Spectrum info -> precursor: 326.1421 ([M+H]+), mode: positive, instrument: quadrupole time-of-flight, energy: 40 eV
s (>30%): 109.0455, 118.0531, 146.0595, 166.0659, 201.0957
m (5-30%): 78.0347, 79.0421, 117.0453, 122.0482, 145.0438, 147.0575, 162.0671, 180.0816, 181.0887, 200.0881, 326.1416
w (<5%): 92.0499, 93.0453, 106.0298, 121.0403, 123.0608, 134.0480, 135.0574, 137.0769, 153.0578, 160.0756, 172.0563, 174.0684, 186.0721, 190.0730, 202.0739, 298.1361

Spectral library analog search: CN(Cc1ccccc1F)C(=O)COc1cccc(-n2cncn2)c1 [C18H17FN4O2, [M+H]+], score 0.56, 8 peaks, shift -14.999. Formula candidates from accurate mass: C17H16FN5O (+2.9 ppm), C12H22F2N3O3P (-5.7 ppm), C20H15N5 (+6.4 ppm), C14H22F3NO2S (+7.7 ppm); 37 CHNOPSFCl formulas within 10 ppm. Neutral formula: C17H16FN5O. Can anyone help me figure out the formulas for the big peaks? 180.0816 C10H11FNO+; 166.0659 C9H9FNO+; 146.0595 C9H8NO+; 123.0608 C8H8F+; 109.0455 C7H6F+. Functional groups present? amide, benzene ring, pyridine, aryl fluoride. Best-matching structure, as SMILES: CC(CNC(=O)c1cncc(-n2ccnn2)c1)c1ccc(F)cc1.
